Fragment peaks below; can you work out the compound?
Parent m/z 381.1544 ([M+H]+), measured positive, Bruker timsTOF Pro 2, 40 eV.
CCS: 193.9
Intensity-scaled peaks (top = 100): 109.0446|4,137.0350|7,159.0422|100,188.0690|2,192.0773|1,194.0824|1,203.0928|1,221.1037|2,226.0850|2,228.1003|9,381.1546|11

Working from [M+H]+: M = 381.1544 - 1.0073 = 380.1471 Da.
Even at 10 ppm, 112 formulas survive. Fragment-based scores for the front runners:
C13H17FN10O3 +0.6 ppm, 100%
C16H24F3N2O3P -1.4 ppm, 100%
C18H19F3N4O2 +2.9 ppm, 100%
Candidates C18H19F3N4O2 and C13H17FN10O3 share identical fragment coverage; final call C18H19F3N4O2 (+2.9 ppm, RDBE 10).
What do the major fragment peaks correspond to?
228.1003 C12H13F3N+, loss of C6H7N3O2
159.0422 C8H6F3+, loss of C10H14N4O2
137.0350 C6H5N2O2+, loss of C12H15F3N2
109.0446 C7H6F+, loss of C11H14F2N4O2
Possible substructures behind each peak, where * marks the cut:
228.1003 *C1CCN(Cc2ccc(C(F)(F)F)cc2)C1
159.0422 *Cc1ccc(C(F)(F)F)cc1
137.0350 *C(=O)c1ccc(=O)n(C)n1
Our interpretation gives 1-methyl-6-oxo-N-(1-{[4-(trifluoromethyl)phenyl]methyl}pyrrolidin-3-yl)-1,6-dihydropyridazine-3-carboxamide (C18H19F3N4O2): Cn1nc(C(=O)NC2CCN(Cc3ccc(C(F)(F)F)cc3)C2)ccc1=O
The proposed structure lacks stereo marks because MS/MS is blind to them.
